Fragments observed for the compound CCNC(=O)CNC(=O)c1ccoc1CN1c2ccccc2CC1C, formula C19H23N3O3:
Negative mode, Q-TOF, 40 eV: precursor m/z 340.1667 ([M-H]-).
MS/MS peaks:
# mass Int.
132.082 999
108.047 841
122.025 725
116.051 494
179.082 457
130.066 402
208.086 321
127.052 171
94.030 164
136.040 156
163.051 153
212.106 97
161.036 81
164.071 65
163.026 61
82.030 54
107.038 41
163.087 40
137.072 38
255.114 37
Ion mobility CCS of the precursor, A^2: 187.0
